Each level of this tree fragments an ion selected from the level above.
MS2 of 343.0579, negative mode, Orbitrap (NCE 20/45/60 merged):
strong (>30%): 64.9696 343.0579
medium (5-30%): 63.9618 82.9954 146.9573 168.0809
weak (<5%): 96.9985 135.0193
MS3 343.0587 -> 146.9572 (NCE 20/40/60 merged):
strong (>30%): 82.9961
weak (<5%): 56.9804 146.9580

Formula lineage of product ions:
C17H15N2O2S2- -(C13H12N2)-> C4H3O2S2-
Adduct: [M-H]-
Formula: C17H16N2O2S2
Smiles: Cc1cccc(-c2ncccc2CNS(=O)(=O)c2cccs2)c1
Name: N-{[2-(3-METHYLPHENYL)PYRIDIN-3-YL]METHYL}THIOPHENE-2-SULFONAMIDE
